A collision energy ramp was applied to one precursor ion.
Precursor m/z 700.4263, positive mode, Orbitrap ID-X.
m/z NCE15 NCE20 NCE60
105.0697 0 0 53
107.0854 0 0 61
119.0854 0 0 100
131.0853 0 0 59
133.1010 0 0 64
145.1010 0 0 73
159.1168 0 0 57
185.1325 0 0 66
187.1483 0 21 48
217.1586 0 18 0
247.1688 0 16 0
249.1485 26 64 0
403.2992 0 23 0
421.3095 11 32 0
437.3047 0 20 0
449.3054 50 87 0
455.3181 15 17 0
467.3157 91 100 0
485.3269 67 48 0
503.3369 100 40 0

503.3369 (C30H47O6+) is most intense at low collision energy but is overtaken by 119.0854 (C9H11+) at high collision energy.
What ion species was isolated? [M+NH4]+
Suggest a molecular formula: C36H58O12
Compound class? Lipids and lipid-like molecules > Prenol lipids > Triterpenoids
Biosynthetic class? Terpenoids / Triterpenoids
Best-matching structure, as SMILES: C12CC=C3C4C(O)C(C)(C)CCC4(C(=O)OC4OC(CO)C(O)C(O)C4O)CCC3(C)C1(C)CC(O)C1C(C)(CO)C(O)C(O)CC12C
